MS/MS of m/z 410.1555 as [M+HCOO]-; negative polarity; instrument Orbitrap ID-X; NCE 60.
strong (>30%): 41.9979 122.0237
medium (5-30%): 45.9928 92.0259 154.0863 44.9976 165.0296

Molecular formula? C17H23N3O6. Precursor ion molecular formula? C18H24N3O8-. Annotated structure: COC(=O)C(CC(C)C)NC(=O)CCNC(=O)c1ccc([N+](=O)[O-])cc1.
